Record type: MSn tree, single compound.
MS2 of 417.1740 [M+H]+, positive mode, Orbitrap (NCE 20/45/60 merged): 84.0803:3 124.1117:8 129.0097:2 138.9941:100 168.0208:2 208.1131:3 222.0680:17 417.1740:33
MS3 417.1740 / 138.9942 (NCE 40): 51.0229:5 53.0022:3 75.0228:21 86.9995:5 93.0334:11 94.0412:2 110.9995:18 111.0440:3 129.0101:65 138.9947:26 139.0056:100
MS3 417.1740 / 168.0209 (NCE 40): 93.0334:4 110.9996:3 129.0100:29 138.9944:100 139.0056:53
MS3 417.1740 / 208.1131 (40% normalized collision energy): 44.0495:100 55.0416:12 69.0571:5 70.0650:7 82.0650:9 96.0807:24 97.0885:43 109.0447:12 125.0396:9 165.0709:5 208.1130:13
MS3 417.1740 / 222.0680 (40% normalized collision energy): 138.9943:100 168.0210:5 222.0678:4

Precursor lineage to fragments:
C23H27ClFN2O2+, minus C15H20FNO gives C8H7ClNO+
C23H27ClFN2O2+, minus C11H12ClNO gives C12H15FNO+
C23H27ClFN2O2+, minus C11H14FNO gives C12H13ClNO+
FORMULA	C23H26ClFN2O2
SMILES	C1CC(Oc2ccccc2F)CCN1C1CCN(C(=O)c2ccc(Cl)cc2)CC1
